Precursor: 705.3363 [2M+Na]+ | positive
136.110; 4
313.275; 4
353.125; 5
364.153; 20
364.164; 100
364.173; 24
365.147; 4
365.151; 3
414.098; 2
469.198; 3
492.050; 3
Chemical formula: C19H23N3O3. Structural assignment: CCCn1nc(C(=O)N2CC(C)OC(c3ccccc3)C2)ccc1=O. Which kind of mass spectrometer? Bruker timsTOF Pro 2. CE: 40 eV. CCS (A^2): 278.9.
